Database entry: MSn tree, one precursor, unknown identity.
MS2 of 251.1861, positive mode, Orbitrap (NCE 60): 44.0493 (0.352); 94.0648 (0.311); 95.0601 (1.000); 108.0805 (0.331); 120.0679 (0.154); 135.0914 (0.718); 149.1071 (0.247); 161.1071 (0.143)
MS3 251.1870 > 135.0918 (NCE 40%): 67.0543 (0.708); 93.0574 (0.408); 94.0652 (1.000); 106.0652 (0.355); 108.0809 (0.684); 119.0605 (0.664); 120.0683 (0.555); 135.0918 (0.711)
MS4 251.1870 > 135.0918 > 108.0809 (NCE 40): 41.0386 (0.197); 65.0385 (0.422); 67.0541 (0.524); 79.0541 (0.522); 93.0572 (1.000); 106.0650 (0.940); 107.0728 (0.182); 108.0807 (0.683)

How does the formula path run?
C13H23N4O+ -(C5H12N2O)-> C8H11N2+ -(CHN)-> C7H10N+
Q: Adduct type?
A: [M+H]+
Q: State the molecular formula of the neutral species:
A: C13H22N4O
Q: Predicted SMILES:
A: CC(=O)NCC1CCCN(C)C1c1cnn(C)c1
